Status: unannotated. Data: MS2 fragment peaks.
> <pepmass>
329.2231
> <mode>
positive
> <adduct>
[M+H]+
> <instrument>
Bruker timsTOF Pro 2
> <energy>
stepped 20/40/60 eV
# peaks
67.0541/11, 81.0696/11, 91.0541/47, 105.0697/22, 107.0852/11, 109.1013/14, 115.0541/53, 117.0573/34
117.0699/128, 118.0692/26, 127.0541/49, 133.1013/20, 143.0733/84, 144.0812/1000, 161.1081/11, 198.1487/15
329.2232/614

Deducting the [M+H]+ adduct from the precursor gives 329.2231 - 1.0073 = 328.2158 Da.
Q: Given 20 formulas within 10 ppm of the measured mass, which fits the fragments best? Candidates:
C11H30FN6O2P +1.9 ppm, 66%
C20H28N2O2 +2.3 ppm, 98%
C13H25FN8O +7.0 ppm, 27%
Result: C20H28N2O2 explains the most MS/MS signal at +2.3 ppm, RDBE 8.
Product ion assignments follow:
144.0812 C10H10N+, loss of C10H19NO2
143.0733 C10H9N+, loss of C10H20NO2
127.0541 C10H7+, loss of C10H22N2O2
117.0699 C9H9+, loss of C11H20N2O2
117.0573 C8H7N+, loss of C12H22NO2
115.0541 C9H7+, loss of C11H22N2O2
91.0541 C7H7+, loss of C13H22N2O2; benzyl/tropylium
Annotated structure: 4-(3-{[2-(1H-indol-5-yl)ethyl]amino}cyclohexyl)butanoic acid (C20H28N2O2), O=C(O)CCCC1CCCC(NCCc2ccc3[nH]ccc3c2)C1
Without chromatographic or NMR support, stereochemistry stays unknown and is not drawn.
